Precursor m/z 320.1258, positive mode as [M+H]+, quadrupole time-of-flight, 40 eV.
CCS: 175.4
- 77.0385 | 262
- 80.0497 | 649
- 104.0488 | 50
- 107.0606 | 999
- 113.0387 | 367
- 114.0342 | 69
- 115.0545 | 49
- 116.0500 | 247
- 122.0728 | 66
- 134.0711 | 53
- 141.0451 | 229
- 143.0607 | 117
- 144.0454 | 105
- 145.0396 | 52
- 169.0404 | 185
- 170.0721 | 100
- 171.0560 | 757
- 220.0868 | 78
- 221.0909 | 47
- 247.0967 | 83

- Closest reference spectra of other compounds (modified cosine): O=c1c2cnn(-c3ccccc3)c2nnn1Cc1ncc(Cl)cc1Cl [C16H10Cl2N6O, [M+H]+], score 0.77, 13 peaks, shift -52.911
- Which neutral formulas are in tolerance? C16H13N7O (+1.1 ppm), C16H21N3S2 (+2.6 ppm), C15H17N3O5 (+5.3 ppm), C16H18FN3OS (+9.6 ppm); 49 CHNOPSFCl formulas within 10 ppm
- Write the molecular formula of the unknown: C16H13N7O
- List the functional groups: benzene ring; pyrazole
- Please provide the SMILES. c1(-n2ncc3c(=O)n(Cc4cnc(C)cn4)nnc32)ccccc1
- Compound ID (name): 3-[(5-methylpyrazin-2-yl)methyl]-7-phenyl-3H,4H,7H-pyrazolo[3,4-d][1,2,3]triazin-4-one
